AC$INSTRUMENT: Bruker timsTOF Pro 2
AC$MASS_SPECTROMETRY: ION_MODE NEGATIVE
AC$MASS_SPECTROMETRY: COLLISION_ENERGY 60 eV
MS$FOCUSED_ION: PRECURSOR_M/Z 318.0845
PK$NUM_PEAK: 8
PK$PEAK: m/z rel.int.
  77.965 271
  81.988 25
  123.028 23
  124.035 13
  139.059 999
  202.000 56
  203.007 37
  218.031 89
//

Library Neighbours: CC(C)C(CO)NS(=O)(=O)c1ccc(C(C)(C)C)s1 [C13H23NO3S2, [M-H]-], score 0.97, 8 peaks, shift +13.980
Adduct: [M-H]-
Formula: C13H21NO4S2
Fragments: 218.031 C8H12NO2S2-, 203.007 C7H9NO2S2-, 202.000 C7H8NO2S2-, 139.059 C8H11S-, 77.965 NO2S-
Smiles: CC(C)(C)c1ccc(S(=O)(=O)NCC2(CO)COC2)s1
